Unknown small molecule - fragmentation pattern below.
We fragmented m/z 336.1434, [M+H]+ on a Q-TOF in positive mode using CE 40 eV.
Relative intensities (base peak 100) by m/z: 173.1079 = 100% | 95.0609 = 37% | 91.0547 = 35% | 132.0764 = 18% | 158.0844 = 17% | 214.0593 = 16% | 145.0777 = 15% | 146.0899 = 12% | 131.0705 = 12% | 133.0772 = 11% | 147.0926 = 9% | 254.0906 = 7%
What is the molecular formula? C16H16F3N5. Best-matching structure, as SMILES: Cn1nccc1C1=CC2CCC(C1)N2c1ccc(C(F)(F)F)nn1.
